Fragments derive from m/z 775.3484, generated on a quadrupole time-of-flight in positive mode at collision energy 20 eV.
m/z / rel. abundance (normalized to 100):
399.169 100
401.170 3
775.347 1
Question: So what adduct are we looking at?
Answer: [2M+Na]+
Question: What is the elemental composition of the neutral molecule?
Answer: C23H24N2O3
